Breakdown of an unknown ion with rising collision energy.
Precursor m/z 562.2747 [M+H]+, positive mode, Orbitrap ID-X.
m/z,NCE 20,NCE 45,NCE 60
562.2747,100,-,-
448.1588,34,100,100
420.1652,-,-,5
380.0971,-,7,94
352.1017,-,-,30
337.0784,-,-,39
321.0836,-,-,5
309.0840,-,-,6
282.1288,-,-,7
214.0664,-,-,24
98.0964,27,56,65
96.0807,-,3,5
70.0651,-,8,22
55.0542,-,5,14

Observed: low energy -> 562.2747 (C27H35F3N7O3+) base peak; high energy -> 448.1588 (C21H21F3N5O3+) base peak.
Question: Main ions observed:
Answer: 448.1588 C21H21F3N5O3+, 380.0971 C16H13F3N5O3+, 352.1017 C15H13F3N5O2+, 214.0664 C13H9FNO+, 98.0964 C6H12N+, 70.0651 C4H8N+, 55.0542 C4H7+
Question: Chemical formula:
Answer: C27H34F3N7O3
Question: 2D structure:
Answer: COc1cc(C(=O)NC2CCN(C)CC2)c(F)cc1Nc1ncc2c(n1)N(C1CCCC1)CC(F)(F)C(=O)N2C
